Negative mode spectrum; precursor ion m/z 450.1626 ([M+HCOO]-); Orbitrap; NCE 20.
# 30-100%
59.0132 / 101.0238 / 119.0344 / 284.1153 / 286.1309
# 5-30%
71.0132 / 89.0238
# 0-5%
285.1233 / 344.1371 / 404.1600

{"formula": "C18H23N5O6", "np_class": "Alkaloids / Pseudoalkaloids", "groups": "alcohol, aniline nitrogen, benzene ring, pyrimidine", "smiles": "Cc1cc2nc3c(=O)[nH]c(=O)nc-3n(CC(O)C(O)C(O)CO)c2cc1N(C)C", "name": "Roseoflavin", "main_family": "Streptomycetaceae"}
